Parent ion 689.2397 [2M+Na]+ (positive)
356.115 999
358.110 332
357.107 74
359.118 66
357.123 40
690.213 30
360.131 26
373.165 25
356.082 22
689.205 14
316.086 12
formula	C17H20ClN3O2
instrument	Bruker timsTOF Pro 2
collision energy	20 eV
ccs	255.9
